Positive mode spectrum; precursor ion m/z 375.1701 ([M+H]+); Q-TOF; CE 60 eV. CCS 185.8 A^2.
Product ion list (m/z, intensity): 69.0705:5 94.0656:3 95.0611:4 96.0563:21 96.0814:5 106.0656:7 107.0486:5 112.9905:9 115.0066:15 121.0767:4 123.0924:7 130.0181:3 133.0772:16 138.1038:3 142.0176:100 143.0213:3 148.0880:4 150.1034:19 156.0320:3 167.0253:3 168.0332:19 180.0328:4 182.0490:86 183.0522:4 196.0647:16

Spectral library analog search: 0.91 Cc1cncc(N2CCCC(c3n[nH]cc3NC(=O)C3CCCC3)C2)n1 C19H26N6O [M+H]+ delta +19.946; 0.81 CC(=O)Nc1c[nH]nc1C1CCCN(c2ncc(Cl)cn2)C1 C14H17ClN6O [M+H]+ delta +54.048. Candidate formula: C18H23ClN6O. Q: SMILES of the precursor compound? N(C(=O)C1CCCC1)c1c[nH]nc1C1CCCN(c2ncc(Cl)cn2)C1.
